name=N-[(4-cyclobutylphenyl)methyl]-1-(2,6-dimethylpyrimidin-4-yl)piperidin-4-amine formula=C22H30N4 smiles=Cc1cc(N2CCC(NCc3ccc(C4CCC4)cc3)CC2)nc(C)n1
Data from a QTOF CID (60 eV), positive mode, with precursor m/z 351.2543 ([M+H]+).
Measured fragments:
strong (>30%): 136.088
medium (5-30%): 109.077 150.103 117.071 178.132 108.069 205.145 177.114
Ion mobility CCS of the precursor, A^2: 201.3
